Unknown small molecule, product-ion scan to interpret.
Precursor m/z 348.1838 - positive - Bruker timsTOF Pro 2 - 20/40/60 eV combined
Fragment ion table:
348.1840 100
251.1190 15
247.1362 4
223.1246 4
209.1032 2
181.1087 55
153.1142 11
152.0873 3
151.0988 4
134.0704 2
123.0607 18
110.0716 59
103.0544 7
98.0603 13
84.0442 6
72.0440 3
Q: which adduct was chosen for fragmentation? [M+H]+. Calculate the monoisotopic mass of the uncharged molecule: 347.1758. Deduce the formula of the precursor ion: C17H23FN5O2+. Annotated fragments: 251.1190 C13H16FN2O2+, 181.1087 C8H13N4O+, 123.0607 C8H8F+, 110.0716 C5H8N3+, 98.0603 C5H8NO+. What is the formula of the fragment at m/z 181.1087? C8H13N4O+. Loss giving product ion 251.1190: C4H7N3. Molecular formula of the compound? C17H22FN5O2. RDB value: 9. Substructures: amide, tertiary amine, benzene ring, morpholine, aryl fluoride. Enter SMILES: Cc1n[nH]c(C2CN(CC(=O)NCCc3ccc(F)cc3)CCO2)n1.
